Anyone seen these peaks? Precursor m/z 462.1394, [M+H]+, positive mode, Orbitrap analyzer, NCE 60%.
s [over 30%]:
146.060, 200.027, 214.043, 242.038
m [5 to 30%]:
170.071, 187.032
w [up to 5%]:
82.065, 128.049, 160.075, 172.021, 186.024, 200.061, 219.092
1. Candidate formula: C24H20FN5O2S
2. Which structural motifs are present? amide, thioether, benzene ring, pyridine, piperidine, aryl fluoride
3. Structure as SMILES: O=C(CSc1nnc2ccc3ccccc3n12)N1CCC(c2noc3ccc(F)cc23)CC1
